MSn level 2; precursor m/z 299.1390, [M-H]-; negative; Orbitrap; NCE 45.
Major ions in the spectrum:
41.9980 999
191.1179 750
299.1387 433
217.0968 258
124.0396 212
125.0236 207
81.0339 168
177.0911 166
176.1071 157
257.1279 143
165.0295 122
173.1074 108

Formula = C17H20N2O3
Smiles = Cc1occc1C(=O)NNC(=O)c1ccc(C(C)(C)C)cc1
Name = N'-(4-tert-butylbenzoyl)-2-methyl-3-furohydrazide
